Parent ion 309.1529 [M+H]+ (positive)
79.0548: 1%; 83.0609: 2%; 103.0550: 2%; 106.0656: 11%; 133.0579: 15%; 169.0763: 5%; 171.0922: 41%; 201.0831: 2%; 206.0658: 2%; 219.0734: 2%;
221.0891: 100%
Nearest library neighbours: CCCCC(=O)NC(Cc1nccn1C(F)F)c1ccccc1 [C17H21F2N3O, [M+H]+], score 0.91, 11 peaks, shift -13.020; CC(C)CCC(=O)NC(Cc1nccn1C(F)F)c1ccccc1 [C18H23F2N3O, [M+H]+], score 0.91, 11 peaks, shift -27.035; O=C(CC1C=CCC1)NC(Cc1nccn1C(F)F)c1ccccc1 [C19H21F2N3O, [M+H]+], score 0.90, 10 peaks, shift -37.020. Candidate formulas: C12H19F3N4O2 (-1.3 ppm), C7H20ClF3N8 (+1.5 ppm), C15H18F2N4O (+2.5 ppm), C14H22F2O5 (+6.8 ppm); 27 CHNOPSFCl formulas within 10 ppm. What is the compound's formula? C15H18F2N4O. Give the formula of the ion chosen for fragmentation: C15H19F2N4O+. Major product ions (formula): 221.0891 C12H11F2N2+, 171.0922 C11H11N2+, 133.0579 C5H7F2N2+. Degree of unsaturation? 8. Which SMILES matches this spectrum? CCNC(=O)NC(Cc1nccn1C(F)F)c1ccccc1. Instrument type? Bruker timsTOF Pro 2. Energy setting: 40 eV. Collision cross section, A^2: 169.8.
